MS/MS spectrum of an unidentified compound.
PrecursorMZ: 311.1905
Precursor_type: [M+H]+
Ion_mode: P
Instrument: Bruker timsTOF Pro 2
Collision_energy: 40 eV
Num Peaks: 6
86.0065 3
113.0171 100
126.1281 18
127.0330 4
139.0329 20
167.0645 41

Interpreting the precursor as [M+H]+ gives M = 311.1905 - 1.0073, i.e. 310.1832 Da.
Tolerance 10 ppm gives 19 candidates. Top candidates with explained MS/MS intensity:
C15H26N4OS +1.6 ppm, 100%
C12H27FN4O2S -2.1 ppm, 11%
C14H28ClFN2O2 +2.9 ppm, 74%
C8H23FN10S +6.6 ppm, 67%
For C15H26N4OS, m/z 86.0065 corresponds to C3H4NS+; C14H28ClFN2O2 offers no such fragment.
Formula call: C15H26N4OS | +1.6 ppm | RDBE 5
Formulas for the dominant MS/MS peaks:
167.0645 C8H11N2S+, loss of C7H16N2O
139.0329 C6H7N2S+, loss of C9H20N2O
127.0330 C5H7N2S+, loss of C10H20N2O
126.1281 C8H16N+, loss of C7H11N3OS
113.0171 C4H5N2S+, loss of C11H22N2O
86.0065 C3H4NS+, loss of C12H23N3O
Structure: CNC(=O)C(CC(C)C)NC1CCN(c2nccs2)CC1 (C15H26N4OS).
